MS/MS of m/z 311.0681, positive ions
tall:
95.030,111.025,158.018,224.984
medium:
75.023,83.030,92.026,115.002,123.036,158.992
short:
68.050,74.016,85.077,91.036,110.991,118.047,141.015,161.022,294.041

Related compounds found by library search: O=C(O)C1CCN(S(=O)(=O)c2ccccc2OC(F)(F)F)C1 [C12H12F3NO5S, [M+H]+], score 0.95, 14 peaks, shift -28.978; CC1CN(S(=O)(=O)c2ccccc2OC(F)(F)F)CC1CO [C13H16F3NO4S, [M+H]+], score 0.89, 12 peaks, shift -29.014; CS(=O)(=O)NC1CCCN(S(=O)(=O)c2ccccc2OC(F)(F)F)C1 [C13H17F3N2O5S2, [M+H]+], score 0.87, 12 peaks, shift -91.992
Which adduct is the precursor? [M+H]+
Candidate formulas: C11H13F3N2O3S (+3.0 ppm), C8H13Cl2FN8 (-5.2 ppm), C13H20ClFOS2 (-6.4 ppm); 75 CHNOPSFCl formulas within 10 ppm
Anyone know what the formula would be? C11H13F3N2O3S
Functional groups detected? primary amine, sulfonamide, benzene ring, pyrrolidine, trifluoromethyl
2D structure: NC1CCN(S(=O)(=O)c2ccccc2OC(F)(F)F)C1
MS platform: Bruker timsTOF Pro 2
Collision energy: 40 eV
Collision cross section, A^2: 161.5
